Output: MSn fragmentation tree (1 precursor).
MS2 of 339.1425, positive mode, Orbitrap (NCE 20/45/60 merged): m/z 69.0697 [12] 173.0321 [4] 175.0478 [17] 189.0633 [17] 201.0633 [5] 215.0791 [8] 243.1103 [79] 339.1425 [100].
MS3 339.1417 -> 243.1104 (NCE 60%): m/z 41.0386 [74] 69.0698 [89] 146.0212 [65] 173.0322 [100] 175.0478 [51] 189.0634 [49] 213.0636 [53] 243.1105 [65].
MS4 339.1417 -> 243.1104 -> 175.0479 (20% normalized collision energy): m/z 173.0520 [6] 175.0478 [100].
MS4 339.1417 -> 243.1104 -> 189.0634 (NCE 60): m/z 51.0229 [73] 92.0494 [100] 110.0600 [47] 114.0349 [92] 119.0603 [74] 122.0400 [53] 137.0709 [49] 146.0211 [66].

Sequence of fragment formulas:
C16H18F3N4O+ -(C4H4N2O)-> C12H14F3N2+ -(C5H8)-> C7H6F3N2+
C16H18F3N4O+ -(C4H4N2O)-> C12H14F3N2+ -(C4H6)-> C8H8F3N2+
adduct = [M+H]+
formula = C16H17F3N4O
smiles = FC(F)(F)c1cc(N2CCC(COc3cnccn3)CC2)ccn1
